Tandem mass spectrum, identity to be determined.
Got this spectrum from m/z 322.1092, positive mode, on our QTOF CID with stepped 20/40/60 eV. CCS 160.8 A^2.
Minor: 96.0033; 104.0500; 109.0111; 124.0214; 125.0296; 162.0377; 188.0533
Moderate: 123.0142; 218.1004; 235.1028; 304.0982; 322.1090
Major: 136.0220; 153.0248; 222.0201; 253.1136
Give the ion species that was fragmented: [M+H]+
Give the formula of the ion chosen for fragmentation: C14H19F3NO2S+
Which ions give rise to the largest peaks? 304.0982 C14H17F3NOS+, 253.1136 C13H19NO2S+, 235.1028 C13H17NOS+, 222.0201 C8H7F3NOS+, 153.0248 C7H7NOS+, 136.0220 C7H6NS+, 123.0142 C6H5NS+, 104.0500 C7H6N+
What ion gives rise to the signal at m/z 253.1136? C13H19NO2S+
Formula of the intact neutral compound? C14H18F3NO2S
SMILES: CCC1(O)CCN(c2ccccc2S(=O)C(F)(F)F)CC1
